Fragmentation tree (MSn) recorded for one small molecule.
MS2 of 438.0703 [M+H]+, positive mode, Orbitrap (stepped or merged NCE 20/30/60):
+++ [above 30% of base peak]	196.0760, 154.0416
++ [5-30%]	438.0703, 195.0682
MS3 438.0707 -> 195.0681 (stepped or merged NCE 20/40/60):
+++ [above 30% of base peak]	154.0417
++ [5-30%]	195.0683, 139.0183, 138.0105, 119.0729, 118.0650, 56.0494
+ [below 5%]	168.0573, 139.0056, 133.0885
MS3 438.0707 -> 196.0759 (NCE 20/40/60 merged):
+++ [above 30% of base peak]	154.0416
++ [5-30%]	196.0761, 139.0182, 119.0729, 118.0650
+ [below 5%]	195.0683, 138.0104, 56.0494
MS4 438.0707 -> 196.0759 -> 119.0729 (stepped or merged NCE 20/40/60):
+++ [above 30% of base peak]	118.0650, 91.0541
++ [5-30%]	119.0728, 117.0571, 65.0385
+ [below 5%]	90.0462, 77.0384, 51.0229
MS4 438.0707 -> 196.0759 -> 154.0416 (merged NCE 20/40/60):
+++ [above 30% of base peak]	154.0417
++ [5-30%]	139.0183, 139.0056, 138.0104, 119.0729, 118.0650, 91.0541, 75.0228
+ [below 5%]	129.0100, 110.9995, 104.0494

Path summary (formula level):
C19H21ClN3O3S2+ -(C9H9NO3S2)-> C10H12ClN2+
1. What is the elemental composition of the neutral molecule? C19H20ClN3O3S2
2. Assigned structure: CCc1cc(-c2csc(S(=O)(=O)N3CCN(c4ccc(Cl)cc4)CC3)c2)on1
3. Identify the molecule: 1-(4-CHLOROPHENYL)-4-{[4-(3-ETHYL-1,2-OXAZOL-5-YL)THIOPHEN-2-YL]SULFONYL}PIPERAZINE
